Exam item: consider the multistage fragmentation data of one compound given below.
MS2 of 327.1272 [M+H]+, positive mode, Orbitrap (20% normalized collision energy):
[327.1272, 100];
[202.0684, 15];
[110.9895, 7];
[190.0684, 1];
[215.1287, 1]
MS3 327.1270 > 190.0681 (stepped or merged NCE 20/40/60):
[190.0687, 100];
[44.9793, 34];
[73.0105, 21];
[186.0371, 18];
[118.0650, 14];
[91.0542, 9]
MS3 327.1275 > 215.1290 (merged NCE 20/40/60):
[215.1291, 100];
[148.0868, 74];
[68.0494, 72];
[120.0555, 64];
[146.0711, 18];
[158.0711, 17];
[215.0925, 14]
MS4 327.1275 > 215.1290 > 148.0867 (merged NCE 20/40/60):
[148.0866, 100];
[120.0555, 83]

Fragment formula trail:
C17H19N4OS+ -(C5H4OS)-> C12H15N4+ -(C4H5N)-> C8H10N3+
FORMULA	C17H18N4OS
NAME	3-{3-ETHYL-3H-IMIDAZO[4,5-B]PYRIDIN-2-YL}-1-(THIOPHENE-3-CARBONYL)PYRROLIDINE
SMILES	CCn1c(C2CCN(C(=O)c3ccsc3)C2)nc2cccnc21
